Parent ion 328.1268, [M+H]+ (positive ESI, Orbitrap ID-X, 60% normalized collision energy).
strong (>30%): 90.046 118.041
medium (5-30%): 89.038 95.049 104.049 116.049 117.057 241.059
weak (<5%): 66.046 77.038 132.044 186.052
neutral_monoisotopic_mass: 327.1195
Proposed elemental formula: C15H16F3N3O2
Main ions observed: 241.059 C11H8F3N2O+; 117.057 C8H7N+; 116.049 C8H6N+; 104.049 C7H6N+; 89.038 C7H5+; 77.038 C6H5+
Enter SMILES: c1(-c2nc(CC(F)(F)F)no2)cccc(CNC2CCOC2)c1
